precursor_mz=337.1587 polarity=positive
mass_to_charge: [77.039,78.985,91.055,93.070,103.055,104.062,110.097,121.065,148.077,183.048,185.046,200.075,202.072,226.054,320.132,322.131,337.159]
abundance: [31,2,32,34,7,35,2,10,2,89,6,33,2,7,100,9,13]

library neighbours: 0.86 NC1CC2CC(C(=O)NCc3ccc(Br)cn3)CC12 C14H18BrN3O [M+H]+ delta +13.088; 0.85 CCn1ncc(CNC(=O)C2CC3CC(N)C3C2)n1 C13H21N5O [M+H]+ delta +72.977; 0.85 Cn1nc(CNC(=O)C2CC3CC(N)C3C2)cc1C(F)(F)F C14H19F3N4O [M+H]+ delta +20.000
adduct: [M+H]+
candidate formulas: C25H20O (0.0 ppm), C17H24N2O3S (+2.0 ppm), C13H24N2O8 (-5.5 ppm), C17H21FN2O4 (+8.6 ppm), C15H23F3N2OS (+9.2 ppm); 50 CHNOPSFCl formulas within 10 ppm
formula: C17H24N2O3S
fragments: 320.132 C17H22NO3S+, 200.075 C9H14NO2S+, 183.048 C9H11O2S+, 121.065 C8H9O+, 104.062 C8H8+, 93.070 C7H9+, 91.055 C7H7+, 77.039 C6H5+
neutral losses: H3N (ammonia) to 320.132
diagnostic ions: 91.055 = benzyl/tropylium, 77.039 = phenyl
smiles: C1C(N)C2CC(C(=O)NCCc3ccccc3S(C)(=O)=O)CC12
instrument: Bruker timsTOF Pro 2
collision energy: 20/40/60 eV combined
ccs: 175.3
